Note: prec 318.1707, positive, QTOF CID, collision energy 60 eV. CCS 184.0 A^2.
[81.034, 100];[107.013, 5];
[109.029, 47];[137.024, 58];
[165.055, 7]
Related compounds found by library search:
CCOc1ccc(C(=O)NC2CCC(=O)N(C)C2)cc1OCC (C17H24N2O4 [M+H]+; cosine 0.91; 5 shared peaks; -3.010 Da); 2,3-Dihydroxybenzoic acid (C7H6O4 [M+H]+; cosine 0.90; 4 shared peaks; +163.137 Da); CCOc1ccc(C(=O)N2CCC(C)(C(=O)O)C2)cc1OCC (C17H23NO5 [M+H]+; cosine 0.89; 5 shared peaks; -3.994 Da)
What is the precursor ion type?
[M+H]+
So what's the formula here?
C18H23NO4
Structure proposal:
C(Oc1ccc(C(=O)NCc2ccco2)cc1OCC)C(C)C
